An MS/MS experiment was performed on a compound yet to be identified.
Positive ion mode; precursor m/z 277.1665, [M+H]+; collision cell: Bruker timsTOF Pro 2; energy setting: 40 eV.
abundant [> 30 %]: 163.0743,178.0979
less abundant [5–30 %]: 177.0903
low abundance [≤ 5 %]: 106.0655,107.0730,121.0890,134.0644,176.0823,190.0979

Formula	C14H20N4O2
Smiles	Cc1cc(C)c2c(OCC(=O)NC(C)C)nn(C)c2n1
